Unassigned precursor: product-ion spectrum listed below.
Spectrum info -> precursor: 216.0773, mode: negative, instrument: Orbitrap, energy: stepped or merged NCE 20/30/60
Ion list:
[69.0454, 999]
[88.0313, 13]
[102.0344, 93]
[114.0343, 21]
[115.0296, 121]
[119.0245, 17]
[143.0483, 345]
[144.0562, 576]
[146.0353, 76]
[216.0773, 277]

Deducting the [M-H]- adduct from the precursor gives 216.0773 + 1.0073 = 217.0846 Da.
Formula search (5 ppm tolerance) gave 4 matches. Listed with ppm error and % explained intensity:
C6H12ClN7 +1.4 ppm, 44%
C11H11N3O2 -2.5 ppm, 100%
C6H11F4N3O +3.5 ppm, 89%
Top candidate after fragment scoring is C11H11N3O2 at -2.5 ppm with RDBE 8.
Identify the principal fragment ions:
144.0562 C8H6N3-, loss of C3H4O2
143.0483 C8H5N3-, loss of C3H5O2
These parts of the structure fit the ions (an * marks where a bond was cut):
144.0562 *c1ccc(-c2nncn2*)cc1
143.0483 *c1ccc(-c2nncn2*)cc1
Verdict: 4-(4-ethyl-4H-1,2,4-triazol-3-yl)benzoic acid, formula C11H11N3O2, SMILES CCn1cnnc1-c1ccc(C(=O)O)cc1.
